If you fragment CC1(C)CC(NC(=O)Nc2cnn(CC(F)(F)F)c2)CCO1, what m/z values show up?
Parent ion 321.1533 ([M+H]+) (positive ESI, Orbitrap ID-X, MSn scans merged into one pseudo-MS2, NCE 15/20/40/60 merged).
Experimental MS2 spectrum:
big peaks, >30% at m/z 95.0856, 192.0380, 209.0648.
mid-size peaks, 5-30% at m/z 55.0542, 67.0542, 74.0601, 110.0212, 122.0349.
